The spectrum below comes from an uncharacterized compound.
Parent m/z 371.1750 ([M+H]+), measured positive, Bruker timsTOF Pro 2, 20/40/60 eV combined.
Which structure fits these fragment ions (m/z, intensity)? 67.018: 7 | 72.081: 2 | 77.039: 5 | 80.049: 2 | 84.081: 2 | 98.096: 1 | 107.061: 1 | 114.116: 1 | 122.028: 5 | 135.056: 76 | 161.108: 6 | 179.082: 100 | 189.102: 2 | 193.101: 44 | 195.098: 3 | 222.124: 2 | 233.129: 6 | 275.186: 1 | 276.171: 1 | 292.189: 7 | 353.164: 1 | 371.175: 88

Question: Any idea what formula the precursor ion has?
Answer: C16H27N4O4S+
Question: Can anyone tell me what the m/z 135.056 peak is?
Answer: C7H7N2O+
Question: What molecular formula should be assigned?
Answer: C16H26N4O4S
Question: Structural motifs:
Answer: amide; sulfonamide; piperazine; pyrazole
Question: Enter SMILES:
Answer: CC1Cc2c(C(=O)N3CCN(S(C)(=O)=O)C(C)(C)C3)n[nH]c2C(C)O1
